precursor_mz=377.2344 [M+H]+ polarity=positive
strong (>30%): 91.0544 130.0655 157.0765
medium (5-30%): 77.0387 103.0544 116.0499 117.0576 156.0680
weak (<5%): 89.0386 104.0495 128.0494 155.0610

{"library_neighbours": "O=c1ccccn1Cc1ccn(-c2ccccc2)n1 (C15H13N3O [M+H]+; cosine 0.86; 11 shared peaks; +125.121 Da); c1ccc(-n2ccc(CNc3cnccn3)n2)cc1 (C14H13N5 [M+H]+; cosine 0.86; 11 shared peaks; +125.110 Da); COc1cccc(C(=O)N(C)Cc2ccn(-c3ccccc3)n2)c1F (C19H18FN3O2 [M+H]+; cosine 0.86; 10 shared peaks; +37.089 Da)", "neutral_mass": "376.2263", "formula": "C23H28N4O", "fragments": "157.0765 C10H9N2+; 130.0655 C9H8N+; 91.0544 C7H7+", "rdbe": "12", "smiles": "c1ccc(CN2CCCOC(CNCc3ccn(-c4ccccc4)n3)C2)cc1", "instrument": "Bruker timsTOF Pro 2", "collision_energy": "60 eV", "ccs": "186.3"}
